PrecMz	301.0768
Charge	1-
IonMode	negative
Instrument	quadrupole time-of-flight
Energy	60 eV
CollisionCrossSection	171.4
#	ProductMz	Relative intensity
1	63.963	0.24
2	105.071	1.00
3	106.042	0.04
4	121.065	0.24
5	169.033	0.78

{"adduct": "[M-H]-", "formula": "C14H14N4O2S", "smiles": "c1cc(CC)ccc1S(=O)(=O)Nc1ccc2[nH]nnc2c1"}
